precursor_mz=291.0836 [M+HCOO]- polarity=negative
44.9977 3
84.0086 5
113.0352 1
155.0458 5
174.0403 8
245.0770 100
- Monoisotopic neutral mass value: 246.0852
- Candidate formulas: C5H10F4N6O (+0.7 ppm), C9H14N2O6 (+0.9 ppm), C7H14ClF3N4 (-2.1 ppm), C10H10N6O2 (-4.6 ppm); 12 CHNOPSFCl formulas within 5 ppm
- Elemental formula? C9H14N2O6
- Formula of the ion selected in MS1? C10H15N2O8-
- What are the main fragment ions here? 245.0770 C9H13N2O6-; 174.0403 C6H8NO5-; 155.0458 C6H7N2O3-; 84.0086 C3H2NO2-
- IHD? 4
- Identify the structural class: Carbohydrates and carbohydrate conjugates
- Best-matching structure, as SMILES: O=C1CCN(C2OC(CO)C(O)C2O)C(=O)N1
- Common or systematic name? 5,6-Dihydrouridine
- Instrument: Orbitrap ID-X
- Energy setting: NCE 15
